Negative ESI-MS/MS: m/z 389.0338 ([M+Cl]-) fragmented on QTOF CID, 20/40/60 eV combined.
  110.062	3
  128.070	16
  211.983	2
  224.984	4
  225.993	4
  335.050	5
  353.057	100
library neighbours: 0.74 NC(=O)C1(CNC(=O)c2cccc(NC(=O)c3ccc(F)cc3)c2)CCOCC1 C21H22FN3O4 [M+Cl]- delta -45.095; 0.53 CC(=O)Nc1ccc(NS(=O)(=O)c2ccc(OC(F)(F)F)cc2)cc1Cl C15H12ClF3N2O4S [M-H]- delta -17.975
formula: C15H16Cl2N4O2
precursor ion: C15H16Cl3N4O2-
fragments: 353.057 C15H15Cl2N4O2-; 335.050 C15H13Cl2N4O-; 225.993 C9H6Cl2N3-; 128.070 C6H10NO2-; 110.062 C6H8NO-
rdbe: 9
groups: amide; benzene ring; aryl chloride
smiles: NC(=O)C1(CNc2cnc3cc(Cl)c(Cl)cc3n2)CCOCC1
name: 4-{[(6,7-dichloroquinoxalin-2-yl)amino]methyl}oxane-4-carboxamide
